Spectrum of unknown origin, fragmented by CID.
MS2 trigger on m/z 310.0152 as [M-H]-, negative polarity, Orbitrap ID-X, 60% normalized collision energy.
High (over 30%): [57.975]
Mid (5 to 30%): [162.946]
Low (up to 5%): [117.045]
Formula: C12H13N3OS3
Smiles: CSc1nsc(SCCC(=O)Nc2ccccc2)n1
